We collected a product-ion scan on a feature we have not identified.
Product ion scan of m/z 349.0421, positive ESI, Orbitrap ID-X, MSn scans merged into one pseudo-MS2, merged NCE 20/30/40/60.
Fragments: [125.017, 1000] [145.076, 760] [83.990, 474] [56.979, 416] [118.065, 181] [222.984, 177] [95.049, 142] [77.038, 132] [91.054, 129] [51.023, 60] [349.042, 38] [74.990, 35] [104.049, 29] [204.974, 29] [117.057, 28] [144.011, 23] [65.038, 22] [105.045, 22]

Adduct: [M+H]+
Formula: C14H12N4O3S2
Groups: amide, sulfonamide, benzene ring, pyrazole, thiazole
Smiles: c1(-n2cc(S(=O)(=O)NC(=O)c3cnc(C)s3)cn2)ccccc1
